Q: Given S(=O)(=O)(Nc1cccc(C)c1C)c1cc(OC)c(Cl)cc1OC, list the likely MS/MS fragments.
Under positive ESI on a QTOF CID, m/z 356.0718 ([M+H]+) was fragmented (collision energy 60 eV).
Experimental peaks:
Intense, >30%:
121.089 [C8H11N+] / 120.081 [C8H10N+] / 106.066 [C7H8N+]
Moderate, 5-30%:
108.082 [C7H10N+] / 103.055 [C8H7+] / 93.058 / 91.055 [C7H7+] / 77.039 [C6H5+]
CCS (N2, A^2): 181.3
